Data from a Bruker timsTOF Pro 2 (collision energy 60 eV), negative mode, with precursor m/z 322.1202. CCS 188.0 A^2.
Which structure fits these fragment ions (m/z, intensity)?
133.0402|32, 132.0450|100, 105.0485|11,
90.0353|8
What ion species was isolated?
[M-H]-
Top-ranked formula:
C18H17N3O3
SMILES:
CCC(=O)Nc1ccc(NC(=O)c2cc3nc(C)ccc3o2)cc1
